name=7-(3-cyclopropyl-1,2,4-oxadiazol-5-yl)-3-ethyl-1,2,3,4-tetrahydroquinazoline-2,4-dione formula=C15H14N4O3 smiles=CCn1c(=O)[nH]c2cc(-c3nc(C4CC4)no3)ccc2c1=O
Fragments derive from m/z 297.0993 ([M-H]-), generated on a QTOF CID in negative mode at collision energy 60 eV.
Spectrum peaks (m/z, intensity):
188.059,55% (C10H8N2O2-); 186.031,28%; 185.022,9%; 183.055,8%; 160.028,71% (C8H4N2O2-); 157.028,12%; 143.026,100% (C8H3N2O-); 142.017,11% (C8H2N2O-);
117.023,8%; 115.031,18% (C7H3N2-); 114.022,10% (C7H2N2-); 89.027,10%
